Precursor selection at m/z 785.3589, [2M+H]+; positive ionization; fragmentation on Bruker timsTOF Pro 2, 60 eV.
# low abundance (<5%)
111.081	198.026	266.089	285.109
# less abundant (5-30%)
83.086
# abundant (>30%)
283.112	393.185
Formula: C20H28N2O4S
Major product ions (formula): 83.086 C6H11+
Report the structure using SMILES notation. CCS(=O)(=O)c1ccc(C(=O)NC2CCN(C(=O)C3CCCCC3)C2)cc1
Can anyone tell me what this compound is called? N-(1-cyclohexanecarbonylpyrrolidin-3-yl)-4-(ethanesulfonyl)benzamide
